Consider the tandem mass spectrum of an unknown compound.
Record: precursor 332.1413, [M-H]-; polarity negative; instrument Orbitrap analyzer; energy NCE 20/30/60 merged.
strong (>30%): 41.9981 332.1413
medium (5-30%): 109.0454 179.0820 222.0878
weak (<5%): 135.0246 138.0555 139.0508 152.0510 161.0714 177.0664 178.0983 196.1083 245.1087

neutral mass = 333.1489
precursor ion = C17H19FN3O3-
fragments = 222.0878 C10H12N3O3-; 179.0820 C9H11N2O2-; 41.9981 CNO-
formula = C17H20FN3O3
rdbe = 9
smiles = Cc1noc(C2CC(O)C(CNC(=O)Cc3ccc(F)cc3)C2)n1
